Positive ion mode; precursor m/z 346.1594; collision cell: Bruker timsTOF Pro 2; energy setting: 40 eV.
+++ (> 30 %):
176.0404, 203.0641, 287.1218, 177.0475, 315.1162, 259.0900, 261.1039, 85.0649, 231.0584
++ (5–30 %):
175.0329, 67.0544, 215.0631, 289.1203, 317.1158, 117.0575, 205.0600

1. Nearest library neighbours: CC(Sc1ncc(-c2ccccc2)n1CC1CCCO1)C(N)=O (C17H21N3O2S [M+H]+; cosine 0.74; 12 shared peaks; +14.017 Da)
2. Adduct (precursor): [M+H]+
3. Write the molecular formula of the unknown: C18H23N3O2S
4. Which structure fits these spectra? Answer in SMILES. CNC(=O)C(C)Sc1ncc(-c2ccccc2)n1CC1CCCO1
